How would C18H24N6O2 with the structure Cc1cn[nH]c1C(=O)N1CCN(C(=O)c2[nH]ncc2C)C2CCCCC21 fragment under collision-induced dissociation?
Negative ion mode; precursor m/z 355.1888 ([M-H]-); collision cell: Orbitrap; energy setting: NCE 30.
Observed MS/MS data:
m/z (Th):
150.0667 355.1885 204.1135 41.9981 125.0351 81.0453 247.1556
height:
100 29 29 18 17 14 11
ion:
[C7H8N3O-] [C18H23N6O2-] [C11H14N3O-] [CNO-] - [C4H5N2-] [C13H19N4O-]
